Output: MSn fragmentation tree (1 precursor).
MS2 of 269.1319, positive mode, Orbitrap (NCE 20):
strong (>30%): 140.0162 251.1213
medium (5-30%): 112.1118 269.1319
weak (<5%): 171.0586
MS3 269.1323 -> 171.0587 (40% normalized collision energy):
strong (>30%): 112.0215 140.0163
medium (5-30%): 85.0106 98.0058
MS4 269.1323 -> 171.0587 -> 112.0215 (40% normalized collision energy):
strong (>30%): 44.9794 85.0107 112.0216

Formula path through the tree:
C13H21N2O2S+ -(C6H10O)-> C7H11N2OS+ -(C2H5NO)-> C5H6NS+
ADDUCT	[M+H]+
FORMULA	C13H20N2O2S
SMILES	CN(CC1(O)CCCC1)C(=O)CCc1cscn1
